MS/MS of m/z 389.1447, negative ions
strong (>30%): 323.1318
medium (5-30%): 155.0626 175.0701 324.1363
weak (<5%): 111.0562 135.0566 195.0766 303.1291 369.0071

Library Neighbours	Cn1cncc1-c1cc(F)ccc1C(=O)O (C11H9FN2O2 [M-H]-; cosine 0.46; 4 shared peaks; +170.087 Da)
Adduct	[M+HCOO]-
Formula	C15H19F3N4O2
Smiles	CC(NC(=O)N1CCN(C(=O)CC(F)(F)F)CC1)c1ccccn1
Name	N-[1-(pyridin-2-yl)ethyl]-4-(3,3,3-trifluoropropanoyl)piperazine-1-carboxamide
Instrument	Bruker timsTOF Pro 2
Collision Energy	20/40/60 eV combined
Ccs	200.6
